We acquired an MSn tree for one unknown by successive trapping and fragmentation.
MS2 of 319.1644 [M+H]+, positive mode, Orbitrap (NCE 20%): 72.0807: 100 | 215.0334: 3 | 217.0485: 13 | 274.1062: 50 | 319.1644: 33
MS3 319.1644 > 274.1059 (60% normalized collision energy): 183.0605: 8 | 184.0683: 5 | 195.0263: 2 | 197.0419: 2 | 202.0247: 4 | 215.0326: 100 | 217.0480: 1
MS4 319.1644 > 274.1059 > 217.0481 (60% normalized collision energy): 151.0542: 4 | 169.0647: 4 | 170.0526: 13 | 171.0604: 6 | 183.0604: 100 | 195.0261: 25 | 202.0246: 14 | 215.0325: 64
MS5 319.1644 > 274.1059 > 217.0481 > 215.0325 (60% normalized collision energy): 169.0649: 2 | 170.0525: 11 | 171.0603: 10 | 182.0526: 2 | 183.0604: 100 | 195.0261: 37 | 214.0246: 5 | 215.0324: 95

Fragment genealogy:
C18H24FN2S+ -(C2H7N)-> C16H17FNS+ -(C3H7N)-> C13H10FS+ -(H2)-> C13H8FS+
formula: C18H23FN2S
smiles: CN(C)CCN(C)Cc1ccccc1Sc1ccccc1F
